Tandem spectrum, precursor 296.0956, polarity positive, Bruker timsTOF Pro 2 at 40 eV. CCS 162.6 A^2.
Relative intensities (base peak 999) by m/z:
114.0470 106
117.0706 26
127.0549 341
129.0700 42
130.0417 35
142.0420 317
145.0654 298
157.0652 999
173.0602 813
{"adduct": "[M+H]+", "formula": "C14H17NO4S", "groups": "alcohol, methoxy, sulfonamide, benzene ring", "smiles": "O(C)c1ccc(S(=O)(=O)NCC(C)O)c2ccccc12"}
